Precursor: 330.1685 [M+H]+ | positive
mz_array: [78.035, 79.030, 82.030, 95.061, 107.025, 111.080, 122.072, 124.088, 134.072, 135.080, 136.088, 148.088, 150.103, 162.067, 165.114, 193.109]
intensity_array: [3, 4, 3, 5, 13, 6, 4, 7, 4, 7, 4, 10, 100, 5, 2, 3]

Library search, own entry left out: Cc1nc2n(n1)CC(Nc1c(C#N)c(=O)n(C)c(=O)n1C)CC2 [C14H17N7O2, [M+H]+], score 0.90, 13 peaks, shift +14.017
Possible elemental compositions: C20H24FNS (-0.4 ppm), C11H27N3O6S (-2.5 ppm), C15H19N7O2 (+3.6 ppm), C20H21F2NO (+6.4 ppm), C12H29ClN3O3P (-6.9 ppm); 37 CHNOPSFCl formulas within 10 ppm
What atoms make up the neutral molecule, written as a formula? C15H19N7O2
Identify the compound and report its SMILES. CCc1nc2n(n1)CC(Nc1c(C#N)c(=O)n(C)c(=O)n1C)CC2
Which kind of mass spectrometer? Bruker timsTOF Pro 2
Energy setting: 60 eV
